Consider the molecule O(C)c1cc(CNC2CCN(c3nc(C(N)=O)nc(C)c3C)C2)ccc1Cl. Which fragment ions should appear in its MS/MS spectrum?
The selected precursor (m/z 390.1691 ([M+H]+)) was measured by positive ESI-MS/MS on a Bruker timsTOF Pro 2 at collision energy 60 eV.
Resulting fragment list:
{"peaks": {"77.0395": 6, "89.0392": 5, "91.0548": 9, "99.0004": 3, "105.0341": 11, "112.0081": 6, "125.0163": 34, "134.0719": 4, "140.0031": 3, "146.0724": 3, "155.0270": 100, "174.1030": 3, "189.1155": 2}}
Collision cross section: 179.7
